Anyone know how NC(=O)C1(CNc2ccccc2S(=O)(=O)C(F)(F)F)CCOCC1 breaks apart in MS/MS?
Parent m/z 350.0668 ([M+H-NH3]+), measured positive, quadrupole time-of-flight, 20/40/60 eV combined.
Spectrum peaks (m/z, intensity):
**major** 238.014	104.050
**moderate** 105.058	72.083	350.069	239.013	104.055	78.045
**minor** 188.085	140.066
CCS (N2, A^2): 162.9
